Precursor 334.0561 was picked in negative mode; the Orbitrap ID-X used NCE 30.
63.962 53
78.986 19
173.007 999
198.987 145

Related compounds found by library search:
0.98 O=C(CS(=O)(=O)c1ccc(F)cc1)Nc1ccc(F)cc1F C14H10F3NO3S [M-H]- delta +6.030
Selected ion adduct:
[M-H]-
Anyone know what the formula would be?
C16H14FNO4S
Proposed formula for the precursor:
C16H13FNO4S-
Major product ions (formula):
198.987 C8H4FO3S-; 173.007 C7H6FO2S-; 63.962 O2S-
Structure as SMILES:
CC(=O)c1cccc(NC(=O)CS(=O)(=O)c2ccc(F)cc2)c1
